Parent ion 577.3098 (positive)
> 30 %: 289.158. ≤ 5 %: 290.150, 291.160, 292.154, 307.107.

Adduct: [2M+H]+
Neutral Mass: 288.1508
Formula: C13H24N2O3S
Instrument: Bruker timsTOF Pro 2
Collision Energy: 20 eV
Ccs: 225.7
